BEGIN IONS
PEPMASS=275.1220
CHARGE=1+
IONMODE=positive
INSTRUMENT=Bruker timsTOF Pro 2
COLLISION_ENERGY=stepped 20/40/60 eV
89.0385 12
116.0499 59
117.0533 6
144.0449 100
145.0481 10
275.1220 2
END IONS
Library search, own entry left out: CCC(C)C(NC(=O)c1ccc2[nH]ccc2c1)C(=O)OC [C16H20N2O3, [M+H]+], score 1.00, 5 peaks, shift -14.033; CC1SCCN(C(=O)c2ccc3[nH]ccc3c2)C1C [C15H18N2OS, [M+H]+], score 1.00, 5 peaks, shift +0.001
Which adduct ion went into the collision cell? [M+H]+
Possible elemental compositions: C7H20ClFN6S (+1.6 ppm), C15H18N2OS (+2.7 ppm), C20H15F (-3.8 ppm), C8H15FN8S (+8.3 ppm); 27 CHNOPSFCl formulas within 10 ppm
Anyone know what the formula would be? C15H18N2OS
Give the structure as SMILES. CC1SCCN(C(=O)c2ccc3cc[nH]c3c2)C1C
